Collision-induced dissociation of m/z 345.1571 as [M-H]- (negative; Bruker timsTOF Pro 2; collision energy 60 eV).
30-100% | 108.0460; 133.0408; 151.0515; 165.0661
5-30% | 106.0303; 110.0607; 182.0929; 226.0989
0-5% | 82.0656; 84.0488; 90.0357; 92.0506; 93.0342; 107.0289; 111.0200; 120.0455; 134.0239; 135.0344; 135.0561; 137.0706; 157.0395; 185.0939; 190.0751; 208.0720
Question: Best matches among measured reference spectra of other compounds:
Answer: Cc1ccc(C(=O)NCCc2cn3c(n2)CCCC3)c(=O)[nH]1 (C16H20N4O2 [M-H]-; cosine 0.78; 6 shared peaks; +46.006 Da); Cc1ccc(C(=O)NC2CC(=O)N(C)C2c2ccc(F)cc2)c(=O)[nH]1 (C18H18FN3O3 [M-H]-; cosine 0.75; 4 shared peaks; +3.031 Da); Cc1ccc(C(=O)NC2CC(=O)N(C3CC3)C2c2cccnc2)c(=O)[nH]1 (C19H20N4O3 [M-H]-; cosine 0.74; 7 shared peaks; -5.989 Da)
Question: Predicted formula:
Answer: C17H22N4O4
Question: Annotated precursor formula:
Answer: C17H21N4O4-
Question: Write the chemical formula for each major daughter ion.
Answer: 182.0929 C8H12N3O2-, 165.0661 C8H9N2O2-, 151.0515 C7H7N2O2-, 133.0408 C7H5N2O-, 108.0460 C6H6NO-
Question: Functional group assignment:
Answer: amide; imide; urea; pyridine
Question: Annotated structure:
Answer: N1C(=O)NC2(CCCC2CNC(=O)c2ccc(C)nc2OCC)C1=O
